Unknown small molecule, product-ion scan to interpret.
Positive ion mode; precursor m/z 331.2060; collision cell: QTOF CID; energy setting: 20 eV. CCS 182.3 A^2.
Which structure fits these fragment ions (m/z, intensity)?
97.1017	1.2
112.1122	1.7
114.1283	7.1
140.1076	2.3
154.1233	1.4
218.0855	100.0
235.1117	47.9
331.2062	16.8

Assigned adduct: [M+H]+. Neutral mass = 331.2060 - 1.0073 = 330.1987 Da.
Taking C16H30N2O3S from the 23 candidates at 10 ppm (+3.1 ppm error, RDBE 3).
Major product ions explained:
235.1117 C9H19N2O3S+, loss of C7H12
218.0855 C9H16NO3S+, loss of C7H15N
114.1283 C7H16N+, loss of C9H15NO3S
Annotated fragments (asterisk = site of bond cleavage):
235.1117 *NS(=O)(=O)CC(=O)N1CCCC(C)CC1
The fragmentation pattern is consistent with CC1CCC(NS(=O)(=O)CC(=O)N2CCCC(C)CC2)CC1, formula C16H30N2O3S.
